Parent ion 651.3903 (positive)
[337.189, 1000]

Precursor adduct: [2M+Na]+. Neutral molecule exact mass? 314.1994. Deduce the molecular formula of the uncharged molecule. C19H26N2O2. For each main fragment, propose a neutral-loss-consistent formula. 337.189 C19H26N2NaO2+. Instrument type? Bruker timsTOF Pro 2. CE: 20 eV. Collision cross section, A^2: 264.1.
